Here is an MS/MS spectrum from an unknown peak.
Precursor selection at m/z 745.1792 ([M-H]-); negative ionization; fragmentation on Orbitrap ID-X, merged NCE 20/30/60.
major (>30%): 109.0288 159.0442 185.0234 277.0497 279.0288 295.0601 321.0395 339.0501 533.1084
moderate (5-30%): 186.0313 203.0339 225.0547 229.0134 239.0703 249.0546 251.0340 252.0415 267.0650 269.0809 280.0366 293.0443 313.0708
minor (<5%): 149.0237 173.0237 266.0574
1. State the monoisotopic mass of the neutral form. 746.1847
2. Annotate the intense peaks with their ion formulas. 533.1084 C28H21O11-; 339.0501 C18H11O7-; 321.0395 C18H9O6-; 185.0234 C11H5O3-; 109.0288 C6H5O2-
3. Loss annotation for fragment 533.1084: C10H12O5
4. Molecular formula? C38H34O16
5. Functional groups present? ester; phenol; methoxy; benzene ring
6. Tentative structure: C(c1ccc(O)c(O)c1)C(OC(=O)C1c2c(C=CC(=O)OC(Cc3ccc(O)c(O)c3)C(=O)OC)ccc(O)c2OC1c1ccc(O)c(O)c1)C(=O)OC
7. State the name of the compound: Dimethyl lithospermate B
8. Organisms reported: Salvia przewalskii, Cynoglossum stylosum
